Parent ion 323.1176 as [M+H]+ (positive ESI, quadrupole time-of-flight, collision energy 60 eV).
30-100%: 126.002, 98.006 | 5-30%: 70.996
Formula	C14H18N4O3S
Smiles	N1(C(=O)c2scnc2C)CCOCC1c1nnc(C(C)C)o1
